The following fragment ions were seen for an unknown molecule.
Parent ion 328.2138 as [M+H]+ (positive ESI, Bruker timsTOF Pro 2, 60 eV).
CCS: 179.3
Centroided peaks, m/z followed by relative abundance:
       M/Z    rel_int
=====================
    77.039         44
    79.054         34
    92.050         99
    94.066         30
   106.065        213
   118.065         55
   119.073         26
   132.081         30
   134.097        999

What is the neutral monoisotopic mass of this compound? 327.2059
State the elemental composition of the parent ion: C18H26N5O+
Major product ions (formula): 134.097 C9H12N+; 118.065 C8H8N+; 106.065 C7H8N+; 92.050 C6H6N+; 77.039 C6H5+
Which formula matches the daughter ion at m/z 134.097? C9H12N+
The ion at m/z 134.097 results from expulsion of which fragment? C9H14N4O
What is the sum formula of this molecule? C18H25N5O
Unsaturation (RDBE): 9
Which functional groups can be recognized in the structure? amide; primary amine; pyridine; pyrrolidine; imidazole
Propose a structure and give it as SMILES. n1cn(C)cc1C1CN(C(=O)C(C)(C)c2cc(C)ccn2)CC1N
